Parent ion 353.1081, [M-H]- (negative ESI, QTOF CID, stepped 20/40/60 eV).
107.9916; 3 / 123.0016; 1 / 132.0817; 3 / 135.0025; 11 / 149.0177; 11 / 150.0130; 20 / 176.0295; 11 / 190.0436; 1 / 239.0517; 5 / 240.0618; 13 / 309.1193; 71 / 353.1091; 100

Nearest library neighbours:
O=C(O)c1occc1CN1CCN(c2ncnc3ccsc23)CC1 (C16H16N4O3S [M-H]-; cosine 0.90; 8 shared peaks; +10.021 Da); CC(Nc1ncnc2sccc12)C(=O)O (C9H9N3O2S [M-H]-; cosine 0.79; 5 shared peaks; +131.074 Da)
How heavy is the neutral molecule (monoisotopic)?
354.1150
From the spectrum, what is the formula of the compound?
C18H18N4O2S
Which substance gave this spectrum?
2-[(4-{thieno[2,3-d]pyrimidin-4-yl}piperazin-1-yl)methyl]benzoic acid
SMILES:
O=C(O)c1ccccc1CN1CCN(c2ncnc3sccc23)CC1
